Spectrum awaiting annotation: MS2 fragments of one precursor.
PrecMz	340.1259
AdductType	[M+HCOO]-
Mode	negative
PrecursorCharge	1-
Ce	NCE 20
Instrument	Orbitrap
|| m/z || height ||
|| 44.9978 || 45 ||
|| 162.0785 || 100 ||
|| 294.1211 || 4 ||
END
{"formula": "C12H17N5O4", "smiles": "CCNc1ncnc2c1ncn2C1OC(CO)C(O)C1O", "name": "n6-ethyladenosine"}
